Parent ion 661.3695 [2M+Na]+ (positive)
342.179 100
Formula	C17H25N3O3
Fragments	342.179 C17H25N3NaO3+
Instrument	Bruker timsTOF Pro 2
Collision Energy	stepped 20/40/60 eV
Ccs	263.1
